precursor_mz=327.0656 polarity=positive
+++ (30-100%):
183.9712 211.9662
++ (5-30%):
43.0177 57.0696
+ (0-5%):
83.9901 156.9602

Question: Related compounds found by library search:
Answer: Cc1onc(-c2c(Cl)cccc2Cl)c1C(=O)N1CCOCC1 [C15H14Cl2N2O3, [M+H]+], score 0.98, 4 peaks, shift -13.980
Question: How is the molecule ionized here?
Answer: [M+H]+
Question: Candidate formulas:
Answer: C15H16Cl2N2O2 (-1.7 ppm), C6H18Cl2FN6O2P (-2.1 ppm), C12H19ClO6S (-2.3 ppm), C12H20FO3PS2 (+2.4 ppm); 47 CHNOPSFCl formulas within 5 ppm
Question: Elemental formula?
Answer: C15H16Cl2N2O2
Question: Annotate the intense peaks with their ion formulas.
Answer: 211.9662 C9H4Cl2NO+, 183.9712 C8H4Cl2N+, 57.0696 C4H9+
Question: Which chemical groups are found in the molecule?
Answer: amide; benzene ring; aryl chloride
Question: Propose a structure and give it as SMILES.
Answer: Cc1onc(-c2c(Cl)cccc2Cl)c1C(=O)NC(C)(C)C
Question: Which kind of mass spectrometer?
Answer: Orbitrap ID-X
Question: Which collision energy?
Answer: 60% (normalized)
